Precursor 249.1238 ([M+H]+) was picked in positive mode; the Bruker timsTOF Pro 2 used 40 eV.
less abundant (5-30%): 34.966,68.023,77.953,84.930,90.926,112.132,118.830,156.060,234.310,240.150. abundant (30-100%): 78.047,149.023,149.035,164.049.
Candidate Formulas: C13H16N2O3 (+1.7 ppm), C8H17ClN6O (+5.2 ppm), C8H16F4N2O2 (+7.0 ppm); 11 CHNOPSFCl formulas within 10 ppm
Formula: C13H16N2O3
Fragments: 149.023 C8H5O3+, 78.047 C6H6+
Groups: carboxylic acid; amide; secondary amine; benzene ring; piperazine
Smiles: CC1CNCCN1C(=O)c1cccc(C(=O)O)c1
